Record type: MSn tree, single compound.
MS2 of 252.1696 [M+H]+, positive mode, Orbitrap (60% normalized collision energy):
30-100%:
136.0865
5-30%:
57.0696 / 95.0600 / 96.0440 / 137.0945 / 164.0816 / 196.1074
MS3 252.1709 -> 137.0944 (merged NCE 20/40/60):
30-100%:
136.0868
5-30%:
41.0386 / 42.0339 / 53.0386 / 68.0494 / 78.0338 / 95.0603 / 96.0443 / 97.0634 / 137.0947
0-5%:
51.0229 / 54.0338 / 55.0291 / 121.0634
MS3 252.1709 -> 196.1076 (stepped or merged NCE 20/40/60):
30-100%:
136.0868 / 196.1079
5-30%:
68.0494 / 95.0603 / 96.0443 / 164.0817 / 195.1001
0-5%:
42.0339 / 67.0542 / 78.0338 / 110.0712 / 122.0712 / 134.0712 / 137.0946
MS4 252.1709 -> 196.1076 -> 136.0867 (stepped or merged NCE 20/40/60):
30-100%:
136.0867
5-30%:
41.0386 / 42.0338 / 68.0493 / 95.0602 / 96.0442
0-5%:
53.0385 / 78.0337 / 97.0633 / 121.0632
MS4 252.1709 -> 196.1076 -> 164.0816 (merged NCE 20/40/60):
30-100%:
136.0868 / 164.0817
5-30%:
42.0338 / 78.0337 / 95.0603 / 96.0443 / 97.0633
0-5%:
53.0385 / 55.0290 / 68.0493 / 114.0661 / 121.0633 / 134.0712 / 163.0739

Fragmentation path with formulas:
C13H22N3O2+ -(C6H11O2)-> C7H11N3+
C13H22N3O2+ -(C4H8)-> C9H14N3O2+ -(C2H4O2)-> C7H10N3+
C13H22N3O2+ -(C4H8)-> C9H14N3O2+ -(CH4O)-> C8H10N3O+
formula	C13H21N3O2
name	methyl 3-(2,2-dimethylpropyl)-5H,6H,7H,8H-[1,2,4]triazolo[4,3-a]pyridine-6-carboxylate
smiles	O=C(OC)C1CCc2nnc(CC(C)(C)C)n2C1
